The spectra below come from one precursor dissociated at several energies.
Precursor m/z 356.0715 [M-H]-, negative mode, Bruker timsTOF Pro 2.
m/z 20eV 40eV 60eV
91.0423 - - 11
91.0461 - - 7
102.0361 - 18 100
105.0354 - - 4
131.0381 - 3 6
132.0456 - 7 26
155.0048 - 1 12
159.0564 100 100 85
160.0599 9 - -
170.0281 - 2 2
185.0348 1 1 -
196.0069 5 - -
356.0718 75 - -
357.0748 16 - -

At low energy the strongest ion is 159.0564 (C9H7N2O-), but at high energy 102.0361 (C7H4N-) outgrows it.
Question: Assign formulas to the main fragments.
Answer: 159.0564 C9H7N2O-; 155.0048 C6H5NO2S-; 132.0456 C8H6NO-; 102.0361 C7H4N-; 91.0423 C6H5N-
Question: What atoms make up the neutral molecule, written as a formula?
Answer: C17H15N3O4S
Question: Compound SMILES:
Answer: CS(=O)(=O)c1ccc(NC(=O)Cc2n[nH]c(=O)c3ccccc23)cc1
Question: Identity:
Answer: N-(4-methanesulfonylphenyl)-2-(4-oxo-3,4-dihydrophthalazin-1-yl)acetamide
